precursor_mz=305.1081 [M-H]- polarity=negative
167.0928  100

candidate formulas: C14H18N4O2S (+1.1 ppm), C13H20ClFN2O3 (+2.4 ppm), C16H19ClN2O2 (+6.1 ppm), C12H17F3N4S (+9.1 ppm); 43 CHNOPSFCl formulas within 10 ppm
formula: C14H18N4O2S
precursor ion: C14H17N4O2S-
fragments: 167.0928 C7H11N4O-
smiles: Cc1n[nH]c(C2CN(C(=O)C(C)c3cccs3)CCO2)n1
instrument: Bruker timsTOF Pro 2
collision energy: 20 eV
ccs: 181.1
